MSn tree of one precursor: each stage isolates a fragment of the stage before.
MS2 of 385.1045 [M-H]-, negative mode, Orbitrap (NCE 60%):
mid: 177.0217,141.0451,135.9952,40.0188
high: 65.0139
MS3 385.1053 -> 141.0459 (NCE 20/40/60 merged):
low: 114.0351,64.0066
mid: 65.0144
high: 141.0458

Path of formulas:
C17H17ClF3N4O- -(C8H12ClF3N2O)-> C9H5N2-
Neutral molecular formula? C17H18ClF3N4O. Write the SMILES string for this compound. [nH]1nc(-c2ccccc2Cl)cc1C(=O)NCC1CCN(CC(F)(F)F)C1.
